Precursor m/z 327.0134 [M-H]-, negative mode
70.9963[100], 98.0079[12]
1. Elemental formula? C14H14Cl2N2OS
2. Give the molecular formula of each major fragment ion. 98.0079 C4H4NS-
3. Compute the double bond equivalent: 8
4. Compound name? N-[2-(3,4-dichlorophenyl)propan-2-yl]-4-methyl-1,3-thiazole-5-carboxamide
5. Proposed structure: Cc1ncsc1C(=O)NC(C)(C)c1ccc(Cl)c(Cl)c1
6. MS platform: Bruker timsTOF Pro 2
7. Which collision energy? 60 eV
8. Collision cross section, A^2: 174.5
